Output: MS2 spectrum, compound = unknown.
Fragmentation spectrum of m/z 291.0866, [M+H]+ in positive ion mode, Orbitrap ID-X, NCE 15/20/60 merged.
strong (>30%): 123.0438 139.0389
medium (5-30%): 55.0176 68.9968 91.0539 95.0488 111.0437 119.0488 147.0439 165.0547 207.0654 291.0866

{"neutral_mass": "290.0790", "fragments": "165.0547 C9H9O3+, 139.0389 C7H7O3+, 123.0438 C7H7O2+", "formula": "C15H14O6", "rdbe": "9", "class": "Flavonoids / Flavans", "np_class": "Shikimates and Phenylpropanoids / Flavonoids / Flavan-3-ols", "groups": "phenol, alcohol, benzene ring", "name": "(+)-catechin", "smiles": "OC1Cc2c(O)cc(O)cc2OC1c1ccc(O)c(O)c1", "reported_from": "Camellia sinensis, Vitis vinifera, Malus pumila, Malus domestica and 506 more"}
